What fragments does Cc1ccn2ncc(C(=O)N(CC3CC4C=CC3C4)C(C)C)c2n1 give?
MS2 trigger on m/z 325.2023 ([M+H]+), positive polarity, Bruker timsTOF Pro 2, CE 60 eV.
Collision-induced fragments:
- over 30%: 160.0511
- 5 to 30%: 105.0455, 132.0565
- up to 5%: 78.0351
CCS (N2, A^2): 180.3
